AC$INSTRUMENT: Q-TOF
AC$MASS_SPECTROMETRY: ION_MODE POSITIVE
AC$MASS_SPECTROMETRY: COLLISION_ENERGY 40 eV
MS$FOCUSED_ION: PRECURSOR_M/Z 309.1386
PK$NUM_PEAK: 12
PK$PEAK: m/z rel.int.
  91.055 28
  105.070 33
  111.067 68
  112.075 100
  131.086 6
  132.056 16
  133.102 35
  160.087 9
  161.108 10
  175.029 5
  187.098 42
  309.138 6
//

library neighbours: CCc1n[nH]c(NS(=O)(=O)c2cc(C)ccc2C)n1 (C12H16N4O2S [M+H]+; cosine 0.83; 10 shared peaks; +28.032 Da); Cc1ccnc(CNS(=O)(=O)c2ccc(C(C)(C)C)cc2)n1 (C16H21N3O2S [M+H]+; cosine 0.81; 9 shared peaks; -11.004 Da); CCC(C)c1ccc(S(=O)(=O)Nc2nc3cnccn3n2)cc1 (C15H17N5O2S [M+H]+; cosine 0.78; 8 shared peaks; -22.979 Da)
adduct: [M+H]+
formula: C14H20N4O2S
fragments: 133.102 C10H13+, 131.086 C10H11+, 111.067 C4H7N4+
smiles: CCc1n[nH]c(NS(=O)(=O)c2ccc(C(C)(C)C)cc2)n1
